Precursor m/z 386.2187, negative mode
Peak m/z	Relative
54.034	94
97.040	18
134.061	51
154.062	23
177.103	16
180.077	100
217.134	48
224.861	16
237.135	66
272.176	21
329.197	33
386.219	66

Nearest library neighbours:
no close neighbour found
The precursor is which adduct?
[M-H]-
Which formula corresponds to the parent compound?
C20H29N5O3
Functional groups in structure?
methoxy; tertiary amine; aniline nitrogen; benzene ring; piperazine; pyrimidine
Compound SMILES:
COc1ccccc1N1CCN(CCCNc2cc(=O)n(C)c(=O)n2C)CC1
Which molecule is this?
urapidil
MS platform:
Orbitrap ID-X
Which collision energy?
NCE 45%
